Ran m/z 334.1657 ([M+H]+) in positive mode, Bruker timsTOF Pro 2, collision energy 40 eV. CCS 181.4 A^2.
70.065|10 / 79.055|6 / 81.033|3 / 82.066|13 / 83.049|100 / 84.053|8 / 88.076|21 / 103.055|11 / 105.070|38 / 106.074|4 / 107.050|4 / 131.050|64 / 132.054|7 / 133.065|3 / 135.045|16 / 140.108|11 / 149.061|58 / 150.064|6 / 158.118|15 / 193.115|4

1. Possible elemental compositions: C18H23NO5 (+2.4 ppm), C12H25F2NO7 (-4.5 ppm), C11H23F4N5S (-7.8 ppm); 34 CHNOPSFCl formulas within 10 ppm
2. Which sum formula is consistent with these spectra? C18H23NO5
3. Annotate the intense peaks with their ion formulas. 149.061 C9H9O2+; 131.050 C9H7O+; 83.049 C5H7O+
4. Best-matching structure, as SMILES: CC1CN(C(=O)CCc2ccc(C(=O)O)cc2)CC2(CCOC2)O1
5. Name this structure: 4-(3-{7-methyl-2,6-dioxa-9-azaspiro[4.5]decan-9-yl}-3-oxopropyl)benzoic acid
